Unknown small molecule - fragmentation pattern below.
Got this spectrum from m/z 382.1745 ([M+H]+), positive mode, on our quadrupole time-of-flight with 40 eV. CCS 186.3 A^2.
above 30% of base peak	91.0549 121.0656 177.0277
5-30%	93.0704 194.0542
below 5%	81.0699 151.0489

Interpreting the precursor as [M+H]+ gives M = 382.1745 - 1.0073, i.e. 381.1672 Da.
Elemental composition C19H22F3N3O2 (+2.1 ppm, RDBE 9), picked from 82 formulas within 10 ppm.
Assigned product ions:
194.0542 C6H7F3N3O+, loss of C13H16O
177.0277 C6H4F3N2O+, loss of C13H19NO
93.0704 C7H9+, loss of C12H14F3N3O2
81.0699 C6H9+, loss of C13H14F3N3O2
Cleaved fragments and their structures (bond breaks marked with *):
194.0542 *NC(=O)c1cnn(CC(F)(F)F)c1
177.0277 *C(=O)c1cnn(CC(F)(F)F)c1
81.0699 *CC1(*)CCCC1
Everything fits COc1ccccc1C1(CNC(=O)c2cnn(CC(F)(F)F)c2)CCCC1, a C19H22F3N3O2 molecule.
